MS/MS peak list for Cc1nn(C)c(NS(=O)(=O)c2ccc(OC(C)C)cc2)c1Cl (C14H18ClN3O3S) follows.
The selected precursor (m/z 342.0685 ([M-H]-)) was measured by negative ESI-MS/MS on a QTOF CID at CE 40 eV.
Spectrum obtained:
- tall (>30%): 299.0148 [C11H10ClN3O3S-] 235.0524 199.0752 172.0649 156.0457 155.9890 130.0297 108.0218 92.0267
- medium (5-30%): 220.0266 129.0105 106.0408 [C5H4N3-]
- short (<5%): 342.0652 [C14H17ClN3O3S-]
CCS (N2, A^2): 178.3
